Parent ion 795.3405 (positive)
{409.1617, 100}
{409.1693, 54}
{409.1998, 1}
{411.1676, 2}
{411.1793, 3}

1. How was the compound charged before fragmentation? [2M+Na]+
2. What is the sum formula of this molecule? C20H23FN4O3
3. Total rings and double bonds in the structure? 11
4. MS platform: Bruker timsTOF Pro 2
5. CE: 20 eV
6. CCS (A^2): 273.4
